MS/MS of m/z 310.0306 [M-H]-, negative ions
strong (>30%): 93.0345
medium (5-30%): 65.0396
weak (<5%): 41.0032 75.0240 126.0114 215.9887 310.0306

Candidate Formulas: C12H10FN3O4S (+0.9 ppm), C14H14ClNO3S (-1.3 ppm), C12H8ClF2N5O (-2.1 ppm); 39 CHNOPSFCl formulas within 5 ppm
Formula: C14H14ClNO3S
Fragments: 93.0345 C6H5O-; 65.0396 C5H5-
Groups: aniline nitrogen, sulfonamide, benzene ring, aryl chloride
Smiles: O=S(=O)(CCOc1ccccc1)Nc1cccc(Cl)c1
Instrument: Orbitrap ID-X, MSn scans merged into one pseudo-MS2
Collision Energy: stepped or merged NCE 20/30/40/60
